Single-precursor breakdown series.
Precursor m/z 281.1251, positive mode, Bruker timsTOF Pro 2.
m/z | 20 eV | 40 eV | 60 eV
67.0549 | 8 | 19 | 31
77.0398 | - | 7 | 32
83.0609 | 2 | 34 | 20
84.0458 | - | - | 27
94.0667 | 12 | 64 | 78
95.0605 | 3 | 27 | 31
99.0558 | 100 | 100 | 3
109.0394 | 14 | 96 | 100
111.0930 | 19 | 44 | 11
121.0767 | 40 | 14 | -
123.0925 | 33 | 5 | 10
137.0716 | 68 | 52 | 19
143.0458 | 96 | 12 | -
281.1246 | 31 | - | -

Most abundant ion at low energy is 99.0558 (C4H7N2O+); at high energy it is 109.0394 (C5H5N2O+).
Adduct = [M+H]+
Fragments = 143.0458 C5H7N2O3+, 137.0716 C7H9N2O+, 123.0925 C7H11N2+, 121.0767 C7H9N2+, 111.0930 C6H11N2+, 109.0394 C5H5N2O+, 99.0558 C4H7N2O+, 95.0605 C5H7N2+
Formula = C12H16N4O4
Smiles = O(C)Cc1nn(Cc2nc(C3CCCC3)no2)c(=O)o1
Name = 3-[(3-cyclopentyl-1,2,4-oxadiazol-5-yl)methyl]-5-(methoxymethyl)-2,3-dihydro-1,3,4-oxadiazol-2-one
